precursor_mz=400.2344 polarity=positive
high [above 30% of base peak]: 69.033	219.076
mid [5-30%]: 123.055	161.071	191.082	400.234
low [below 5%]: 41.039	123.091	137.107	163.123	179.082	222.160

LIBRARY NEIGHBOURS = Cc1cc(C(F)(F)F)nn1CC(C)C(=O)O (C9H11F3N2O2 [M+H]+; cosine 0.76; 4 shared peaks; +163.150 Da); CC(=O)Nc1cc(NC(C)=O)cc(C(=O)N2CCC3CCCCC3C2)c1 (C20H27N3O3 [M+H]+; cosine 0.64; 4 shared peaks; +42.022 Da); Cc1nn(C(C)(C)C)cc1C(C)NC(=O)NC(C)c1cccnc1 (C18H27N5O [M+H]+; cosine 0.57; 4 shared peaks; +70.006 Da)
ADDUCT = [M+H]+
CANDIDATE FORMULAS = C21H29N5O3 (+0.2 ppm), C19H31F2N5S (+0.8 ppm), C16H29F4N5O2 (+3.5 ppm), C18H35F2NO4S (+4.1 ppm); 26 CHNOPSFCl formulas within 5 ppm
FORMULA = C21H29N5O3
GROUPS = amide; pyridine; pyrazole
SMILES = Cc1nn(C)c(C)c1CCCN(C)C(=O)COc1ccc(NC(=O)C2CC2)cn1
NAME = N-[6-({METHYL[3-(1,3,5-TRIMETHYL-1H-PYRAZOL-4-YL)PROPYL]CARBAMOYL}METHOXY)PYRIDIN-3-YL]CYCLOPROPANECARBOXAMIDE
INSTRUMENT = Orbitrap ID-X
COLLISION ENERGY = merged NCE 20/30/60
